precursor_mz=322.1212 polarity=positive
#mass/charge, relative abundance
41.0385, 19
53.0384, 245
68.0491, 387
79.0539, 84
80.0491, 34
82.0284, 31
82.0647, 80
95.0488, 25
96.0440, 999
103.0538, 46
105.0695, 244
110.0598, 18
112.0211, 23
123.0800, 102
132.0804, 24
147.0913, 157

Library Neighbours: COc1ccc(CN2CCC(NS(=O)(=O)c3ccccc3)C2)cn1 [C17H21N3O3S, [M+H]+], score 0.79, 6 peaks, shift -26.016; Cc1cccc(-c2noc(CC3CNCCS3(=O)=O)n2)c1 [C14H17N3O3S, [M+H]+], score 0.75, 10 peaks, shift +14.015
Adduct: [M+H]+
Candidate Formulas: C11H23F3NO2PS (0.0 ppm), C16H12FN7 (+0.3 ppm), C17H20ClNO3 (+2.3 ppm), C15H19N3O3S (-2.5 ppm); 26 CHNOPSFCl formulas within 5 ppm
Formula: C15H19N3O3S
Smiles: Cc1cc(C)cc(-c2noc(CC3CNCCS3(=O)=O)n2)c1
Instrument: Orbitrap ID-X
Collision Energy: 60% (normalized)
